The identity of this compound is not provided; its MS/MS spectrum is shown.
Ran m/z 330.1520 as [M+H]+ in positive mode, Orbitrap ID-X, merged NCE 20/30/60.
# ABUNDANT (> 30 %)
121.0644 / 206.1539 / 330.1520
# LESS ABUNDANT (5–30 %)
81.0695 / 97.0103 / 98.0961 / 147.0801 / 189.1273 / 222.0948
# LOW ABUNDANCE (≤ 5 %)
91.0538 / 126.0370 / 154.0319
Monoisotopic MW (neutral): 329.1449. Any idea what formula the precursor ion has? C19H24NO2S+. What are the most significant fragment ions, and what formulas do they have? 206.1539 C13H20NO+; 121.0644 C8H9O+; 97.0103 C5H5S+. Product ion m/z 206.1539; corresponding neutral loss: C6H4OS. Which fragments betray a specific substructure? 91.0538 = benzyl/tropylium. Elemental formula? C19H23NO2S. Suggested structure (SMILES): c1(CC(=O)N2CCCCC(c3ccc(OC)cc3)C2)ccsc1.
